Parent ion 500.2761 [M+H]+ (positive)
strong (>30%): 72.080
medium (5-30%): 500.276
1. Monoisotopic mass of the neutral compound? 499.2696
2. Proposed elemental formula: C28H33N7O2
3. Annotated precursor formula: C28H34N7O2+
4. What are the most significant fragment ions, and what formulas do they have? 72.080 C4H10N+
5. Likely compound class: Organoheterocyclic compounds > Indoles and derivatives > N-alkylindoles
6. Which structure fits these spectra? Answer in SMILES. O(C)c1cc(N(C)CCN(C)C)c(NC(=O)C=C)cc1Nc1nccc(-c2cn(C)c3ccccc23)n1
7. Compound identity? osimertinib
8. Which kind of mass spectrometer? Orbitrap ID-X
9. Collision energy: 20% (normalized)
